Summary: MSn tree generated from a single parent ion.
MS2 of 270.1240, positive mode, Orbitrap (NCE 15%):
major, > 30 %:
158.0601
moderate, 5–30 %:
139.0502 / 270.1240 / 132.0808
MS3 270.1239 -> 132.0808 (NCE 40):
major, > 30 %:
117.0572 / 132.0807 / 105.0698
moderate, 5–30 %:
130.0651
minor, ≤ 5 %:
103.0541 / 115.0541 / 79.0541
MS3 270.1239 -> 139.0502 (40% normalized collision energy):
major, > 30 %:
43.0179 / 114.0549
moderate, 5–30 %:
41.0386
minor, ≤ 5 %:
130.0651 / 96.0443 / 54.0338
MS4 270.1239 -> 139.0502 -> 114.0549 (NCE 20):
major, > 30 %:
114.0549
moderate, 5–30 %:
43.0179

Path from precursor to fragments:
C15H16N3O2+ -(C6H6N2O2)-> C9H10N+
C15H16N3O2+ -(C9H9N)-> C6H7N2O2+
adduct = [M+H]+
formula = C15H15N3O2
smiles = Cc1ccc2[nH]c(C(=O)NCc3cc(C)on3)cc2c1
